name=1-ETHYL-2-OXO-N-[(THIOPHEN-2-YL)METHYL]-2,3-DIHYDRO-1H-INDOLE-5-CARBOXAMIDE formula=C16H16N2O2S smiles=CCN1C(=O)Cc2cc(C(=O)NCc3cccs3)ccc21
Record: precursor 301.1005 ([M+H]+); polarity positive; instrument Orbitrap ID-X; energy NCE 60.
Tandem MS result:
97.0103 [100]; 188.0706 [48]; 160.0390 [13]; 160.0755 [4]; 178.0862 [4]; 53.0383 [3]; 132.0441 [2]
